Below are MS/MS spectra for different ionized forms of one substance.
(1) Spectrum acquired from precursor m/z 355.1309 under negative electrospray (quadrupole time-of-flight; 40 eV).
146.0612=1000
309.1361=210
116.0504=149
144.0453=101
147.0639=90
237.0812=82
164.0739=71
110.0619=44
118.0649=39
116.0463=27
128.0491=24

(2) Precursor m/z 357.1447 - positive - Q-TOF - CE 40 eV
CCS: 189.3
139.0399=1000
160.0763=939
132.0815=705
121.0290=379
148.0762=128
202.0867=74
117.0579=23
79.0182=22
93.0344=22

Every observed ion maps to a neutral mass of 356.1382 from 355.1309 as [M-H]-, 356.1374 from 357.1447 as [M+H]+.
Question: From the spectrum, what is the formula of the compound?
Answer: C19H20N2O5
Question: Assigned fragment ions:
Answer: from the [M+H]+ precursor, 160.0763 C10H10NO+; 148.0762 C9H10NO+; 139.0399 C7H7O3+; 132.0815 C9H10N+; 121.0290 C7H5O2+
Question: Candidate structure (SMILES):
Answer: C(=O)(O)c1cc(CNC(=O)CCN2C(=O)CCc3ccccc32)oc1C
